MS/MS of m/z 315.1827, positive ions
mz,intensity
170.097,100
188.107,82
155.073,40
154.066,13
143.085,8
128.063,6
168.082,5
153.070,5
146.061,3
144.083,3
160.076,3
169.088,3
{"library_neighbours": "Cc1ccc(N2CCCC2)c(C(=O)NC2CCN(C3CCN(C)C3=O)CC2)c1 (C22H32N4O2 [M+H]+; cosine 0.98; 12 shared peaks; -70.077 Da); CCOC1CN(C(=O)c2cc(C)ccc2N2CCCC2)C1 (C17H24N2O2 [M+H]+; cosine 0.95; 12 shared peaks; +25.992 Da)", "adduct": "[M+H]+", "candidate_formulas": "C17H22N4O2 (+3.7 ppm), C13H27FO7 (+4.3 ppm), C17H30OS2 (+5.1 ppm), C14H26ClF3N2 (+5.6 ppm), C9H26N6O4S (+5.7 ppm); 26 CHNOPSFCl formulas within 10 ppm", "formula": "C17H22N4O2", "fragments": "188.107 C12H14NO+; 170.097 C12H12N+; 168.082 C12H10N+; 155.073 C11H9N+; 154.066 C11H8N+; 143.085 C11H11+; 128.063 C10H8+", "groups": "amide, alcohol, aniline nitrogen, benzene ring, pyrrolidine, pyrazole", "smiles": "Cc1ccc(N2CCCC2)c(C(=O)Nc2cc(CO)nn2C)c1", "name": "N-[3-(hydroxymethyl)-1-methyl-1H-pyrazol-5-yl]-5-methyl-2-(pyrrolidin-1-yl)benzamide", "instrument": "Bruker timsTOF Pro 2", "collision_energy": "40 eV", "ccs": "183.4"}
